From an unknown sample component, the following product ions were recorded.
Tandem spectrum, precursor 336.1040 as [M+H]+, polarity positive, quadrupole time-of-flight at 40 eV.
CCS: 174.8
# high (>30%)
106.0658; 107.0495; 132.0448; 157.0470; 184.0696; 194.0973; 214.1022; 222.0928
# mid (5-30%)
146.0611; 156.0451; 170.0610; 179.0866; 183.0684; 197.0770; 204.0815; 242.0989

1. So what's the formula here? C17H15F2NO4
2. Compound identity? 2-(3-{2-[3-(difluoromethoxy)phenyl]acetamido}phenyl)acetic acid
3. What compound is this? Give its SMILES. O=C(O)Cc1cccc(NC(=O)Cc2cccc(OC(F)F)c2)c1
